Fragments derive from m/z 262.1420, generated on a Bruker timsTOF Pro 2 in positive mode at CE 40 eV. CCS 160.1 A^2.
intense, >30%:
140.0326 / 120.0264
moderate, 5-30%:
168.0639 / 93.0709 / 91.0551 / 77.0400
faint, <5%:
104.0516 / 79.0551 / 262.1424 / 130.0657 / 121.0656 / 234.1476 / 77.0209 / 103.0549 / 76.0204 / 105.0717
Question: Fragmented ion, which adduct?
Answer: [M+H-NH3]+
Question: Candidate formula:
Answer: C13H21F3N2O
Question: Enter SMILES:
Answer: CCN(CCC(F)(F)F)C(=O)C1CC2CC(N)C2C1
